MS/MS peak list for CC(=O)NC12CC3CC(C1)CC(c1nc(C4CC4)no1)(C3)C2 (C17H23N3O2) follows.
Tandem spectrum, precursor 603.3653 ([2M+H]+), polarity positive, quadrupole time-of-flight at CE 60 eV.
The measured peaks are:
m=302.1866 i=736 = C17H24N3O2+,
m=243.1494 i=999 = C15H19N2O+,
m=192.1384 i=530 = C12H18NO+,
m=161.0963 i=32 = C11H13O+,
m=150.1280 i=344 = C10H16N+,
m=136.0756 i=52 = C8H10NO+,
m=133.1015 i=104 = C10H13+
CCS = 239.3
